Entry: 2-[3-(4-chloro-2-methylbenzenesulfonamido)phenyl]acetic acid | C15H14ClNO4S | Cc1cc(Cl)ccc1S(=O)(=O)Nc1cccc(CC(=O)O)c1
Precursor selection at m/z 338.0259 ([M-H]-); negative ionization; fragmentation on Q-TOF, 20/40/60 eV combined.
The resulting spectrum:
intense: 294.0365
moderate: 125.0167, 188.9784, 170.9682, 230.0747
faint: 338.0262, 142.9735, 105.0591
Collision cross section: 173.6
